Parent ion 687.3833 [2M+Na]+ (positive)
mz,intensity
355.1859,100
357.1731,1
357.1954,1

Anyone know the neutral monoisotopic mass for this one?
332.1961
Give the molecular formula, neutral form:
C16H24N6O2
Which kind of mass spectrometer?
Bruker timsTOF Pro 2
Collision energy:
20 eV
Collision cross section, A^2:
249.3
